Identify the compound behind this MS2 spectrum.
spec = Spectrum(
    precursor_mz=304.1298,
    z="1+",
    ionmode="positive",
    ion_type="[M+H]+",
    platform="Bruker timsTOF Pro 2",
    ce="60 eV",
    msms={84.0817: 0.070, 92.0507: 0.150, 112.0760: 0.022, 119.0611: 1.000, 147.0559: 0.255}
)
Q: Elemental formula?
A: C15H17N3O4
Q: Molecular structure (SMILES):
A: C(=O)(Cn1c(=O)[nH]c2ccccc21)N1CCCC(C(=O)O)C1
